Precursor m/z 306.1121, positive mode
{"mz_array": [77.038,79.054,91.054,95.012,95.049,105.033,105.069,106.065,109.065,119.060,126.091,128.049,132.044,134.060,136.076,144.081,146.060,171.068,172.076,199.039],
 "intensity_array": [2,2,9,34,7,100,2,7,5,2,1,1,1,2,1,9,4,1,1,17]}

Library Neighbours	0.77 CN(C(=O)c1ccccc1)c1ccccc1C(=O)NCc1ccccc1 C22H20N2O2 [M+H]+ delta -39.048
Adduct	[M+H]+
Formula	C19H15NO3
Fragments	199.039 C12H7O3+; 144.081 C10H10N+; 105.033 C7H5O+; 95.012 C5H3O2+; 91.054 C7H7+
Diagnostic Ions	105.033 = benzoyl
Groups	amide; ketone; benzene ring; furan
Smiles	Cc1cccc(NC(=O)c2ccc(C(=O)c3ccccc3)o2)c1
Instrument	Orbitrap ID-X
Collision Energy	NCE 60
